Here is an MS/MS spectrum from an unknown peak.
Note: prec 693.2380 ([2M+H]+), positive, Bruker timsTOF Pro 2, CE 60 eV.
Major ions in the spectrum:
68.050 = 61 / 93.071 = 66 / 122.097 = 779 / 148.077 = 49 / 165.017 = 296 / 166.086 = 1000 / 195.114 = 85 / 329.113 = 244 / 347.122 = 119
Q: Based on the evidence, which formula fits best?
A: C18H19FN2O2S
Q: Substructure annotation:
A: alcohol, urea, benzene ring, pyrrolidine, thiophene, aryl fluoride
Q: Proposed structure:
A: OC1C2CC3CN(C(=O)NCc4cc5cc(F)ccc5s4)C1C3C2
